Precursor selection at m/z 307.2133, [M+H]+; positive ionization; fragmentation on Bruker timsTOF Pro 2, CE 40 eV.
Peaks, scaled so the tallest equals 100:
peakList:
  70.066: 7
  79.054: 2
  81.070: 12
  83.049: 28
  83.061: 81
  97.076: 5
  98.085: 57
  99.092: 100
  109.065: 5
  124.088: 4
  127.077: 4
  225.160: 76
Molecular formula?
C16H26N4O2
Can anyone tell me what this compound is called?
1-[4-methyl-3-(1-methyl-1H-imidazol-2-yl)piperazin-1-yl]-3-(oxolan-3-yl)propan-1-one
In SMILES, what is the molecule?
CN1CCN(C(=O)CCC2CCOC2)CC1c1nccn1C
